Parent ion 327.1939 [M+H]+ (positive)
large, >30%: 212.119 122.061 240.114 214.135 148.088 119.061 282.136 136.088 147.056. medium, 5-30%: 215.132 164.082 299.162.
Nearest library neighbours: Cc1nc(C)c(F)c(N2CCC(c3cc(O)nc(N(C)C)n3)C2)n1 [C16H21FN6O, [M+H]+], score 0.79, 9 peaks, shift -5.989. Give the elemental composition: C17H22N6O. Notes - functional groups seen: pyrrolidine; pyrimidine. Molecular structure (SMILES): Cc1cc(N2CCC(c3cc(O)nc(N)n3)C2)nc(C2CCC2)n1. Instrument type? Bruker timsTOF Pro 2. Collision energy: 60 eV. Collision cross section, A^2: 184.7.
